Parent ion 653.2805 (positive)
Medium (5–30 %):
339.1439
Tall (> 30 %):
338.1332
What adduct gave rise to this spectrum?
[2M+Na]+
Molecular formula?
C16H20F3NO2
Degree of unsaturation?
6
Instrument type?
Bruker timsTOF Pro 2
Collision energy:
60 eV
CCS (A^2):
261.0
